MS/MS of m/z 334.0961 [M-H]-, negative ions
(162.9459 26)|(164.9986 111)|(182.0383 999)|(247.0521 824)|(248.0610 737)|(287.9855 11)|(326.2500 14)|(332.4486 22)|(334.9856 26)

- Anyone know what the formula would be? C16H18ClN3O3
- In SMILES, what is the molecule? CC(C)N(Cc1cccc(Cl)c1)C(=O)Cn1cc(C(=O)O)cn1
- Instrument: Bruker timsTOF Pro 2
- Energy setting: 40 eV
- CCS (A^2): 196.8
